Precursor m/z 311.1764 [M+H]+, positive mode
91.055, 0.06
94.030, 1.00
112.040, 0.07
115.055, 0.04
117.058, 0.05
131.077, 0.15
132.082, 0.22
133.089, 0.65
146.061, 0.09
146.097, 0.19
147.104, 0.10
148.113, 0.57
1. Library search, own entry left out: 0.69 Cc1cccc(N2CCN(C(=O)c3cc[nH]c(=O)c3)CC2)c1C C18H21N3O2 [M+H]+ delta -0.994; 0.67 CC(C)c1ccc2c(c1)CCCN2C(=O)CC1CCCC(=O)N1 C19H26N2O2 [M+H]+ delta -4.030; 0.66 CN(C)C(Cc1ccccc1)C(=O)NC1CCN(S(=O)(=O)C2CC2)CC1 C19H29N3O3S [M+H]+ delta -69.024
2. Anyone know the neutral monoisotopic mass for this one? 310.1681
3. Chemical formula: C19H22N2O2
4. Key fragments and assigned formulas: 148.113 C10H14N+; 147.104 C10H13N+; 146.097 C10H12N+; 146.061 C9H8NO+; 133.089 C9H11N+; 132.082 C9H10N+; 94.030 C5H4NO+; 91.055 C7H7+
5. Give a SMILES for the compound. Cc1cc2c(cc1C)N(C(=O)c1ncccc1OC(C)C)CC2
6. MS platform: Bruker timsTOF Pro 2
7. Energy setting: 60 eV
8. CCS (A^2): 174.7
